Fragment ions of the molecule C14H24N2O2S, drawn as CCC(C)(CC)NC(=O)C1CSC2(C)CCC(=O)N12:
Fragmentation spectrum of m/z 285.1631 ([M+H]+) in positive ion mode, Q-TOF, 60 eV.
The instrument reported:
# Mass|Height [%]
94.066|100
98.061|26
82.066|13
122.060|13
128.054|12
156.049|11
110.061|5
77.039|4
70.064|4
96.045|3
67.055|3
81.058|2
80.050|2
CCS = 165.6
